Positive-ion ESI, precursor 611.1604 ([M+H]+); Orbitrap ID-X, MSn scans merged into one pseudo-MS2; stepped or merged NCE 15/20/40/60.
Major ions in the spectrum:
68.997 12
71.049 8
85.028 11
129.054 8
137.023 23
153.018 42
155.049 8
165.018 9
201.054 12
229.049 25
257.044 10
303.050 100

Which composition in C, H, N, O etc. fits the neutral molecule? C27H30O16. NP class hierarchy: Shikimates and Phenylpropanoids; Flavonoids. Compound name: RUTIN. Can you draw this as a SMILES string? CC1OC(OCC2OC(Oc3c(-c4ccc(O)c(O)c4)oc4cc(O)cc(O)c4c3=O)C(O)C(O)C2O)C(O)C(O)C1O. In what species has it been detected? Hypericum perforatum, Styphnolobium japonicum and others.
